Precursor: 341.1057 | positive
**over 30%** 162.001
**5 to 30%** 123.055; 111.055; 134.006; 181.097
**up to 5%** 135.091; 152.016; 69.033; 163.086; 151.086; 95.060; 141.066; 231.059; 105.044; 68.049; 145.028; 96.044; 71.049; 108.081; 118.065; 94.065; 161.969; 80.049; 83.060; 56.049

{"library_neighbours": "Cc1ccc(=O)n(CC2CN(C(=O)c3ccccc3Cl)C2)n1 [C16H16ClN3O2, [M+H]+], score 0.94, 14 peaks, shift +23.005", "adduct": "[M+H]+", "candidate_formulas": "C10H19F3O9 (+0.9 ppm), C17H16N4O2S (-2.9 ppm), C17H22ClO3P (-3.2 ppm); 45 CHNOPSFCl formulas within 5 ppm", "formula": "C17H16N4O2S", "precursor_ion": "C17H17N4O2S+", "smiles": "Cc1ccc(=O)n(CC2CN(C(=O)c3ccc4ncsc4c3)C2)n1", "instrument": "Orbitrap ID-X", "collision_energy": "NCE 60"}
